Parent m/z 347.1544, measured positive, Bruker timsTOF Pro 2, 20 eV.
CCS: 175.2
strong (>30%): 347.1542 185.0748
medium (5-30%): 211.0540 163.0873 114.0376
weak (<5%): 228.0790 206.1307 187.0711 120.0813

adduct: [M+H]+
formula: C17H22N4O2S
name: 2-(4-methyl-1,3-thiazol-2-yl)-N-[1-(pyridin-4-yl)propyl]morpholine-4-carboxamide
smiles: CCC(NC(=O)N1CCOC(c2nc(C)cs2)C1)c1ccncc1
